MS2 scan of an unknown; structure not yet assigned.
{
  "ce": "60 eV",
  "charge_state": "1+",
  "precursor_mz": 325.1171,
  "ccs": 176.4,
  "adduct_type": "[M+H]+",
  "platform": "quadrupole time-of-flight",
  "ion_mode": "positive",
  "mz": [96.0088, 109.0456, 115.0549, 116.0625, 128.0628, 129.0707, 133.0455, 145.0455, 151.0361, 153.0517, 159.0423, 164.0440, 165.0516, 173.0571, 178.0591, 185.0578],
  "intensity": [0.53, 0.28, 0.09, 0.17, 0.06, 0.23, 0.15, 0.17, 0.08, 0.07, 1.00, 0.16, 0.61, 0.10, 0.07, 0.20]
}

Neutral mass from [M+H]+: 325.1171 - 1.0073 = 324.1098 Da.
Candidates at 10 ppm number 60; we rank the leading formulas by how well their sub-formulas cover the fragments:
C11H13FN8O3 +1.1 ppm, 100%
C16H15F3N2O2 +3.9 ppm, 100%
C13H16F4N2O3 +0.4 ppm, 98%
Both C16H15F3N2O2 and C11H13FN8O3 account for the product ions equally. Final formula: C16H15F3N2O2 (+3.9 ppm, RDBE 9).
Main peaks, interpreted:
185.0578 C10H8F3+, loss of C6H8N2O2
173.0571 C9H8F3+, loss of C7H8N2O2
159.0423 C8H6F3+, loss of C8H10N2O2
116.0625 C9H8+, loss of C7H8F3N2O2
96.0088 C4H2NO2+, loss of C12H14F3N
Fragment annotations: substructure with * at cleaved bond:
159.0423 *C(*)c1ccc(C(F)(F)F)cc1
96.0088 *C(=O)c1ccon1
Note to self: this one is O=C(c1ccon1)N1CCC(c2ccc(C(F)(F)F)cc2)CC1, C16H15F3N2O2.
